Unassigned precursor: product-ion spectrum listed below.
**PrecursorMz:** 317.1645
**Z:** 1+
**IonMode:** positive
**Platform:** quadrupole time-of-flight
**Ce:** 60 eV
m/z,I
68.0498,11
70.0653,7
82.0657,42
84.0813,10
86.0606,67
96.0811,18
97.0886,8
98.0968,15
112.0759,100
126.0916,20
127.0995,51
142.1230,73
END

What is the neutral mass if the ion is [M+H]+? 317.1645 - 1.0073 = 316.1572 Da.
Elemental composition C13H24N4O3S (+1.0 ppm, RDBE 4), picked from 34 formulas within 10 ppm.
Product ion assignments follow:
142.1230 C8H16NO+, loss of C5H9N3O2S
126.0916 C7H12NO+, loss of C6H13N3O2S
112.0759 C6H10NO+, loss of C7H15N3O2S
98.0968 C6H12N+, loss of C7H13N3O3S
96.0811 C6H10N+, loss of C7H15N3O3S
86.0606 C4H8NO+, loss of C9H17N3O2S
82.0657 C5H8N+, loss of C8H17N3O3S
Annotated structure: N,1-dimethyl-N-[2-methyl-1-(morpholin-4-yl)propan-2-yl]-1H-pyrazole-5-sulfonamide (C13H24N4O3S), CN(C(C)(C)CN1CCOCC1)S(=O)(=O)c1ccnn1C
